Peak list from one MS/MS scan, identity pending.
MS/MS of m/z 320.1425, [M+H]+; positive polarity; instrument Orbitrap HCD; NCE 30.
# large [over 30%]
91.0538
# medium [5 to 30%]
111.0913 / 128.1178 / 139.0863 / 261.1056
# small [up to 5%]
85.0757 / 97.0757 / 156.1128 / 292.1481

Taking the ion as [M+H]+, the neutral mass is 320.1425 - 1.0073 = 319.1352 Da.
22 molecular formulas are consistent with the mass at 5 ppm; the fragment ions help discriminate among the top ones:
C16H21N3O2S -0.7 ppm, 100%
C14H15F2N7 -1.5 ppm, 86%
C13H19F2N3O4 +2.7 ppm, 94%
C9H18FN9OS +4.1 ppm, 97%
C13H22FN3O3S -4.3 ppm, 100%
Tied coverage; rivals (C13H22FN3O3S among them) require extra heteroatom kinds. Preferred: C16H21N3O2S, -0.7 ppm, RDBE 8.
Interpreting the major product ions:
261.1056 C14H17N2OS+, loss of C2H5NO
139.0863 C7H11N2O+, loss of C9H11NOS
128.1178 C6H14N3+, loss of C10H8O2S
111.0913 C6H11N2+, loss of C10H11NO2S
91.0538 C7H7+, loss of C9H15N3O2S; benzyl/tropylium
The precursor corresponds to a C16H21N3O2S species with structure O=C1CN(C2CN(C(=O)CSCc3ccccc3)C2)CCN1.
